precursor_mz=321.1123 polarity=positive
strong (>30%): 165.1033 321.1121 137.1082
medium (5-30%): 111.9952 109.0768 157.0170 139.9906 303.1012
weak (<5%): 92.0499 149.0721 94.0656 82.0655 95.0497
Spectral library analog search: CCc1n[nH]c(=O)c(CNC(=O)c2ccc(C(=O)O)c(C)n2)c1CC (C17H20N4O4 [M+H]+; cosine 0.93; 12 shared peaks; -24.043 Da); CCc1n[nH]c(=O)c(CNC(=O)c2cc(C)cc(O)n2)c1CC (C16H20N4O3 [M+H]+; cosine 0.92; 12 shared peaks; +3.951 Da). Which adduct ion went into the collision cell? [M+H]+. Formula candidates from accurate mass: C12H18ClFN4O3 (-0.4 ppm), C15H17ClN4O2 (+3.2 ppm), C18H21FS2 (-5.8 ppm), C18H15F3O2 (+8.2 ppm); 67 CHNOPSFCl formulas within 10 ppm. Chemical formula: C15H17ClN4O2. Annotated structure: c1(CC)n[nH]c(=O)c(CNC(=O)c2ncccc2Cl)c1CC. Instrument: Bruker timsTOF Pro 2. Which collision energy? stepped 20/40/60 eV. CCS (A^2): 173.4.
